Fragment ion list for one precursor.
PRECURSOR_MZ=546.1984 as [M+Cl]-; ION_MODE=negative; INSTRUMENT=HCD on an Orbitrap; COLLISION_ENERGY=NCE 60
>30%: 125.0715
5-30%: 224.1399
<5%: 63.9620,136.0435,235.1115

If [M+Cl]- is correct, the neutral compound is 546.1984 - 34.9694 = 511.2290 Da.
Taking C23H37N5O4S2 from the 138 candidates at 5 ppm (+0.6 ppm error, RDBE 8).
MS2 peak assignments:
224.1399 C11H18N3O2-, loss of C12H19ClN2O2S2
125.0715 C6H9N2O-, loss of C17H28ClN3O3S2
Likely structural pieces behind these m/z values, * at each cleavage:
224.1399 *C(=NN(*)C(=O)C(C)(C)C)NC(=O)C(C)(C)C
125.0715 *N=C(*)NC(=O)C(C)(C)C
Answer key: Litronesib (C23H37N5O4S2); SMILES CCNCCS(=O)(=O)NCC1(c2ccccc2)SC(NC(=O)C(C)(C)C)=NN1C(=O)C(C)(C)C
Classification: Benzenoids / Benzene and substituted derivatives
